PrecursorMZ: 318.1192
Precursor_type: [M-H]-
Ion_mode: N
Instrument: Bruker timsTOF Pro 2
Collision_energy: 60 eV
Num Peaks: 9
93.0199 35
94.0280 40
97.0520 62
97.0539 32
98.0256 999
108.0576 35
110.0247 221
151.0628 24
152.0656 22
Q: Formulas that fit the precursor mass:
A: C13H21NO8 (-0.8 ppm), C10H21F3N3O3P (-2.5 ppm), C12H16F3N5O2 (+2.7 ppm), C17H19ClFN3 (+4.1 ppm); 40 CHNOPSFCl formulas within 10 ppm
Q: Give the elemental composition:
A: C12H16F3N5O2
Q: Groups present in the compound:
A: amide; lactam; trifluoromethyl
Q: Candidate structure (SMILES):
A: CCn1cnnc1CNC(=O)C1CC(=O)N(CC(F)(F)F)C1
